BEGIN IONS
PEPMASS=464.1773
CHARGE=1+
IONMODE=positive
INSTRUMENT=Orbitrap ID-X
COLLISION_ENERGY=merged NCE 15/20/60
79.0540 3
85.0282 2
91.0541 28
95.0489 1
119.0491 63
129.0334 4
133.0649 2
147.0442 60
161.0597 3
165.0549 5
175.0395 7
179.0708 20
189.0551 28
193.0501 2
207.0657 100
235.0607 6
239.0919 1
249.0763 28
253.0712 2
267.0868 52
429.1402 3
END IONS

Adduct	[M+NH4]+
Neutral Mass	446.1424
Precursor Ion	C19H30NO12+
Formula	C19H26O12
Smiles	COC(=O)C1=COC(OC2OC(CO)C(O)C(O)C2O)C2C(COC(C)=O)=CC(O)C12
Name	Daphylloside
Reported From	Galium mollugo, Oldenlandia herbacea, Galium macedonicum, Galium album and others
